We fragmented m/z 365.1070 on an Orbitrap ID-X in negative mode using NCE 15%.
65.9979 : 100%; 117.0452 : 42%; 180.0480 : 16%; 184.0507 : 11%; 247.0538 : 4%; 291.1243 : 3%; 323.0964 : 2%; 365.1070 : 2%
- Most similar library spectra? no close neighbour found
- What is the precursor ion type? [M-H]-
- Provide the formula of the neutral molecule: C19H18N4O2S
- Peak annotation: 247.0538 C12H11N2O2S-; 184.0507 C10H6N3O-; 180.0480 C9H10NOS-
- What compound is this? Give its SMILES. Cc1ccc(NC(=O)CSc2nc(=O)cc(N)n2-c2ccccc2)cc1
